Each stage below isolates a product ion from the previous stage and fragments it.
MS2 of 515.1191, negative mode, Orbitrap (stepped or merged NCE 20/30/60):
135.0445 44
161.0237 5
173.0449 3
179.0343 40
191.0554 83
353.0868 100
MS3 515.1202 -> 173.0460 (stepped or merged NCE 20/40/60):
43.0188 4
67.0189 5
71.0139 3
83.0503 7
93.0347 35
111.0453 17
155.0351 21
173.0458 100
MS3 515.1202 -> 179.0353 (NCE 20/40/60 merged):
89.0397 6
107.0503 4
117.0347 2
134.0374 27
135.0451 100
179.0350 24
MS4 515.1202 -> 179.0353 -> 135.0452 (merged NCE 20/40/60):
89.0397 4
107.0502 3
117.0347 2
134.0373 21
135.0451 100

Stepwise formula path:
C25H23O12- -(C18H14O7)-> C7H9O5-
C25H23O12- -(C16H16O8)-> C9H7O4- -(CO2)-> C8H7O2-
{"adduct": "[M-H]-", "formula": "C25H24O12", "smiles": "O=C(C=Cc1ccc(O)c(O)c1)OC1CC(O)(C(=O)O)CC(OC(=O)C=Cc2ccc(O)c(O)c2)C1O", "name": "Dicaffeoylquinic acid", "main_family": "Asteraceae"}
